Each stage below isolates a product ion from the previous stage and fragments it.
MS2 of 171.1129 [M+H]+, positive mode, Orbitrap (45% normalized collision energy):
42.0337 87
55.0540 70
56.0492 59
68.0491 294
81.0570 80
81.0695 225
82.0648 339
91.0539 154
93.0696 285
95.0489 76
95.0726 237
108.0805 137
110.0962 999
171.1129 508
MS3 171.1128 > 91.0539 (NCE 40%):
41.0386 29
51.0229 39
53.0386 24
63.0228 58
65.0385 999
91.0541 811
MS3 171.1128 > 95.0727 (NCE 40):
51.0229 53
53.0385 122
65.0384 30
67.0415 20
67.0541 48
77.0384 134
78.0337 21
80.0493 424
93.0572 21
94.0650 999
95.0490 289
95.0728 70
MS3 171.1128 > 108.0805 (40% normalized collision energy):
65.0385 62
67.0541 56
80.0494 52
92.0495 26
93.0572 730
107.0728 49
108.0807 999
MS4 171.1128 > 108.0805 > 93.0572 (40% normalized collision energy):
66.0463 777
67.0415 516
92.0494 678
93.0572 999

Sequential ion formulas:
C8H15N2O2+ -(CH8N2O2)-> C7H7+
C8H15N2O2+ -(C2H6NO2)-> C6H9N+
C8H15N2O2+ -(CH5NO2)-> C7H10N+ -(CH3)-> C6H7N+
formula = C8H14N2O2
smiles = C1N2CCC(CC2)C1(N)C(=O)O
